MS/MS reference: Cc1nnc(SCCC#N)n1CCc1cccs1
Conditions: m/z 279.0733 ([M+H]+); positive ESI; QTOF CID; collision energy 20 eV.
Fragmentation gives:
S, over 30%: 111.027 [C6H7S+], 169.055 [C6H9N4S+]
M, 5 to 30%: 116.028 [C3H6N3S+]
CCS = 155.9
